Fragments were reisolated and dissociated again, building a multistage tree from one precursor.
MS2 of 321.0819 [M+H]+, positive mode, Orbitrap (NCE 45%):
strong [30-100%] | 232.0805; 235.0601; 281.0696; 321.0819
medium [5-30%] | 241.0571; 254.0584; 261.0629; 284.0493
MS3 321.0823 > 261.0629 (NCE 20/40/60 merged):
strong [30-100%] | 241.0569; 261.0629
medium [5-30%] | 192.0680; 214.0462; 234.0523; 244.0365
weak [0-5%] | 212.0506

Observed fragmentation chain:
C14H11F6N2+ -(F3H3)-> C14H8F3N2+
formula: C14H10F6N2
class: Biphenyls and derivatives
smiles: FC(F)(F)c1cc(N)ccc1-c1ccc(N)cc1C(F)(F)F
